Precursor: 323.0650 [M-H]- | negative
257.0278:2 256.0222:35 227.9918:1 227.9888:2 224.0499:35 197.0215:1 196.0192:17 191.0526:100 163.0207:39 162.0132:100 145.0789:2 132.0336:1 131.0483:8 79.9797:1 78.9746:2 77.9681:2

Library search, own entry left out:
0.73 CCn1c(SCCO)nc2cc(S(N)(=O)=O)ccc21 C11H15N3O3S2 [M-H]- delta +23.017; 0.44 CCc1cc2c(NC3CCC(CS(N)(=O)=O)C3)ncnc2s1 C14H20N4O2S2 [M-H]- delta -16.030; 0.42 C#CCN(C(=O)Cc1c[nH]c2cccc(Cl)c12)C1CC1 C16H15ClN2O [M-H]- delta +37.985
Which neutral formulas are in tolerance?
C13H16N4O2S2 (+2.5 ppm), C7H19Cl2FN6OS (+6.4 ppm), C13H10F6N2O (+7.9 ppm); 92 CHNOPSFCl formulas within 10 ppm
What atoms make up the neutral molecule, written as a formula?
C13H16N4O2S2
The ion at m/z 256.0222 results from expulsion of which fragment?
C4H5N
Double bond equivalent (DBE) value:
8
Annotated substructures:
nitrile; sulfonamide; thioether; benzene ring; imidazole
Identify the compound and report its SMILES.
CCn1c(SCCCC#N)nc2cc(S(N)(=O)=O)ccc21
Which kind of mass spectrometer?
Bruker timsTOF Pro 2
Which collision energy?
40 eV
CCS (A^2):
186.1
